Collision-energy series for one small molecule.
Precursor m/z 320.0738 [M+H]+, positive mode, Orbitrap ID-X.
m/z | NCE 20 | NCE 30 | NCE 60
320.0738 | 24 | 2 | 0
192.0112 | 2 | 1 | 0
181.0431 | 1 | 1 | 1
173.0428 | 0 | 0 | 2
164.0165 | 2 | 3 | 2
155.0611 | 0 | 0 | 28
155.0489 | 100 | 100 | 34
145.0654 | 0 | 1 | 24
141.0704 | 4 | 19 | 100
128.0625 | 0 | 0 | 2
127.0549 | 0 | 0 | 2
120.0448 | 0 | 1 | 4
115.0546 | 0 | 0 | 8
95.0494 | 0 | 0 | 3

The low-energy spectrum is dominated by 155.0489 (C11H7O+), the high-energy spectrum by 141.0704 (C11H9+).
1. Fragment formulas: 155.0489 C11H7O+, 141.0704 C11H9+
2. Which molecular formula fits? C19H13NO2S
3. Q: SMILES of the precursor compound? O=C(CSc1nc2ccccc2o1)c1ccc2ccccc2c1
4. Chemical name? 2-[(Benzoxazole-2-ylthio)acetyl]naphthalene
